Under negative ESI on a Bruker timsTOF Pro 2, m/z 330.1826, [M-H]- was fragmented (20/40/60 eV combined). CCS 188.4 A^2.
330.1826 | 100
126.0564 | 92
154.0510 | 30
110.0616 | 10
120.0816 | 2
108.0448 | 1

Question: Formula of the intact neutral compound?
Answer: C18H25N3O3
Question: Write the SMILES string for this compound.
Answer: Cc1cccc(N2CCN(C(=O)CN3CCCC3C(=O)O)CC2)c1
